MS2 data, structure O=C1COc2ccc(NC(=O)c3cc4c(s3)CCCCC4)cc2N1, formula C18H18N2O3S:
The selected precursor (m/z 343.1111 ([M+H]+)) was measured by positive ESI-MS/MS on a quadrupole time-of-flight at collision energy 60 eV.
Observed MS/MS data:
77.039 38
79.054 49
91.054 97
93.070 47
97.011 140
105.070 35
107.086 30
110.018 35
115.055 112
117.070 194
123.027 83
125.006 106
151.057 47
163.050 48
179.053 999
181.049 60
Collision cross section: 187.2
